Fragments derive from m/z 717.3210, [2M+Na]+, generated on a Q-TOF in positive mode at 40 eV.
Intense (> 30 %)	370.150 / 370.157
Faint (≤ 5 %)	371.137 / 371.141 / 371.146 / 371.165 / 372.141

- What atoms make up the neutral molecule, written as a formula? C18H22FN3O3
